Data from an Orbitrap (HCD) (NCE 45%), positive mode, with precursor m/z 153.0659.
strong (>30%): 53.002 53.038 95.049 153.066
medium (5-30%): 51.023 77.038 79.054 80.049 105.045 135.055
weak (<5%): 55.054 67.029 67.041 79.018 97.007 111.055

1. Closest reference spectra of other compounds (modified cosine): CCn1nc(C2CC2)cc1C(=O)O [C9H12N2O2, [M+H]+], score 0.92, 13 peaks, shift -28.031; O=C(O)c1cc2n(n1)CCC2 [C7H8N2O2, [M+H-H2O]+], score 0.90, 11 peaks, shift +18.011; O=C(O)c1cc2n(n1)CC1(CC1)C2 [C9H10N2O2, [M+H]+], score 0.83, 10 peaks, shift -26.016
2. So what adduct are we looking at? [M+H]+
3. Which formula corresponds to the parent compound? C7H8N2O2
4. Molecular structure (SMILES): O=C(O)c1cc(C2CC2)[nH]n1
